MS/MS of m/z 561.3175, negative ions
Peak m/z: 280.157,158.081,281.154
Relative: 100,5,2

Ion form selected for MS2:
[2M-H]-
Empirical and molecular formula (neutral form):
C15H23NO4
Determine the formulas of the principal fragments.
280.157 C15H22NO4-; 158.081 C7H12NO3-
Structural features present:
carboxylic acid; amide
Compound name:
2-[2-(cyclohex-1-en-1-yl)-N-(oxan-4-yl)acetamido]acetic acid
Molecular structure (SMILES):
C1CCC=C(CC(=O)N(CC(=O)O)C2CCOCC2)C1
MS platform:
Bruker timsTOF Pro 2
CE:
20 eV
CCS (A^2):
239.9
